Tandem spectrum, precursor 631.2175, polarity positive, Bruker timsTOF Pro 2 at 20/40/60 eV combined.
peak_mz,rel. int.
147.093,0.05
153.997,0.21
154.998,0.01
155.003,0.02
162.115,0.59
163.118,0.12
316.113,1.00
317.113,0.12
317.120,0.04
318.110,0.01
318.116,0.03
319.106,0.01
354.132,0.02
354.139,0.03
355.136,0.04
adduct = [2M+H]+
formula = C16H17N3O2S
smiles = CCN1CCN(C(=O)c2cc(C(N)=O)cs2)c2ccccc21
